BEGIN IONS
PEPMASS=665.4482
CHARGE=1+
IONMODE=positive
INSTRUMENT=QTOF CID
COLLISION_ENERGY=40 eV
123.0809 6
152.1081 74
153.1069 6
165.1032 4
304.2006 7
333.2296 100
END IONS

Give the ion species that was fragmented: [2M+H]+
Candidate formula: C18H28N4O2
double_bond_equivalents: 7
Any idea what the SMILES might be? C(C)c1n[nH]c(=O)c(CNC(=O)C2CC2C2CCNCC2)c1CC
